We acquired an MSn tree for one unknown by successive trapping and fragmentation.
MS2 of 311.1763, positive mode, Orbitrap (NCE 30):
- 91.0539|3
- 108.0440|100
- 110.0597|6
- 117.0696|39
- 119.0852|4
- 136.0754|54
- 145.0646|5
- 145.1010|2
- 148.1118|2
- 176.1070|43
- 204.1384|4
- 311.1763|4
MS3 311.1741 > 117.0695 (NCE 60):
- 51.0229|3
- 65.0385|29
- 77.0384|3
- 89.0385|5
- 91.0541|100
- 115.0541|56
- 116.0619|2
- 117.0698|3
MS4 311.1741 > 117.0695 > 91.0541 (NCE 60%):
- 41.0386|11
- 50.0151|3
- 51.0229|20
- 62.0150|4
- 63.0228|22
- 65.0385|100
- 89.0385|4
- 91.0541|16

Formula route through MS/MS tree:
C19H23N2O2+ -(C10H14N2O2)-> C9H9+ -(C2H2)-> C7H7+
1. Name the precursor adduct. [M+H]+
2. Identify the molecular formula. C19H22N2O2
3. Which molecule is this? N-[(2-ETHOXYPYRIDIN-3-YL)METHYL]-N-METHYL-1-PHENYLCYCLOPROPANE-1-CARBOXAMIDE
4. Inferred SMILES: CCOc1ncccc1CN(C)C(=O)C1(c2ccccc2)CC1
